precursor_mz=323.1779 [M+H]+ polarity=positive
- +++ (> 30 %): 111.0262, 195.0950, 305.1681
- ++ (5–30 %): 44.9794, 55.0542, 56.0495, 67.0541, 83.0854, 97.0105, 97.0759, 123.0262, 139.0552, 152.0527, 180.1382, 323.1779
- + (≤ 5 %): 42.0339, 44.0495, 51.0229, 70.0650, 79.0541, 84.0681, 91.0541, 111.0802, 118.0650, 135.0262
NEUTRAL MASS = 322.1715
CANDIDATE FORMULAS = C12H27ClN6S (-0.1 ppm), C15H28FO4P (-0.9 ppm), C18H27O3P (+2.6 ppm), C17H26N2O2S (-2.7 ppm), C17H23F5 (-4.2 ppm); 15 CHNOPSFCl formulas within 5 ppm
FORMULA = C17H26N2O2S
FRAGMENTS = 305.1681 C17H25N2OS+, 195.0950 C10H15N2S+, 111.0262 C6H7S+, 83.0854 C6H11+, 55.0542 C4H7+
NEUTRAL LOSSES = H2O (water) to 305.1681
SMILES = O=C(CC1CCCC1)N1CCN(CC(O)c2cccs2)CC1
INSTRUMENT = Orbitrap ID-X, MSn scans merged into one pseudo-MS2
COLLISION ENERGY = NCE 20/30/40/60 merged
